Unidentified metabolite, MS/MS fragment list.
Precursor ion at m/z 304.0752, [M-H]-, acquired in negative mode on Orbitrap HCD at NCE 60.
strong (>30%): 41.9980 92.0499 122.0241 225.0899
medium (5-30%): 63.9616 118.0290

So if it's [M-H]-, the molecule itself is 304.0752 + 1.0073 = 305.0825 Da.
Entry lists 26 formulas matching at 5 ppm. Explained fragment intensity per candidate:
C11H13F2N3O5 +0.5 ppm, 91%
C16H16ClNO3 +2.0 ppm, 91%
C15H16NO4P +2.6 ppm, 91%
C14H15N3O3S -3.1 ppm, 100%
C14H12FN3O4 +4.2 ppm, 91%
Checked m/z 63.9616 again - fits O2S- under C14H15N3O3S, nothing fits under C11H13F2N3O5.
Most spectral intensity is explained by C14H15N3O3S; it sits at -3.1 ppm with RDBE 9.
Identify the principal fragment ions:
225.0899 C13H11N3O-, loss of CH3O2S
118.0290 C7H4NO-, loss of C7H10N2O2S
92.0499 C6H6N-, loss of C8H8N2O3S
63.9616 O2S-, loss of C14H14N3O
41.9980 CNO-, loss of C13H14N2O2S; cyanate
Fragment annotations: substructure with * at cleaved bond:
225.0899 *c1ccc(NC(=O)c2nc(C)cc(C)n2)cc1
118.0290 *C(=O)Nc1ccc(*)cc1
92.0499 *Nc1ccc(*)cc1
So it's Cc1cc(C)nc(C(=O)Nc2ccc(S(C)(=O)=O)cc2)n1, which fits C14H15N3O3S.
